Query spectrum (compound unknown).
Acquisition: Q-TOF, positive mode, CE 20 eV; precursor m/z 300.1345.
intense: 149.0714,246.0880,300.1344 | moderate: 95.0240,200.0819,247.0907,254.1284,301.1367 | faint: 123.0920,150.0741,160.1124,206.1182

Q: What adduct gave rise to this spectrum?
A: [M+H]+
Q: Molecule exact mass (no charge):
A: 299.1270
Q: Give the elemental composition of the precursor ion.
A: C16H18N3O3+
Q: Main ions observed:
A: 254.1284 C15H16N3O+; 246.0880 C12H12N3O3+; 200.0819 C11H10N3O+; 149.0714 C8H9N2O+; 95.0240 C4H3N2O+
Q: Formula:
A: C16H17N3O3
Q: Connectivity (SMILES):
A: O=C(O)Cc1ccc(NC(=O)c2cnn(CC3CC3)c2)cc1
